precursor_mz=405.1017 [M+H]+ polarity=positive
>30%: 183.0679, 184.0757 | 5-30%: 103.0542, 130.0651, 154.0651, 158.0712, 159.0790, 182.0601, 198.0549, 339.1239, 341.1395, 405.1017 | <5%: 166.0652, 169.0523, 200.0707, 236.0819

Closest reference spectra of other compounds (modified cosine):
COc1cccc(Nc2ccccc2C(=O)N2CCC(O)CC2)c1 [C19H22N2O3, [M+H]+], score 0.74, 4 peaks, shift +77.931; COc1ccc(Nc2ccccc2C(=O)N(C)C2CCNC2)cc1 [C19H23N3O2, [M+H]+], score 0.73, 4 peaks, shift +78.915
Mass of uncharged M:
404.0943
Based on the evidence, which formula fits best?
C21H16N4O3S
What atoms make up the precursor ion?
C21H17N4O3S+
Major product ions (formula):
184.0757 C12H10NO+, 183.0679 C12H9NO+, 182.0601 C12H8NO+, 158.0712 C9H8N3+, 154.0651 C11H8N+
What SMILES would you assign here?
CN1C(=O)c2cccc3c(S(=O)(=O)Nc4cc(-c5ccccc5)[nH]n4)ccc1c23
Instrument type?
Orbitrap ID-X
CE:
stepped or merged NCE 20/30/60
